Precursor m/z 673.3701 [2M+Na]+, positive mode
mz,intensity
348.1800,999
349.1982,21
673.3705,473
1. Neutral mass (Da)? 325.1903
2. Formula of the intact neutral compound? C18H23N5O
3. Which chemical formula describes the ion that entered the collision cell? C36H46N10NaO2+
4. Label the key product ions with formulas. 348.1800 C18H23N5NaO+
5. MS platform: Bruker timsTOF Pro 2
6. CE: 20 eV
7. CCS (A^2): 247.1
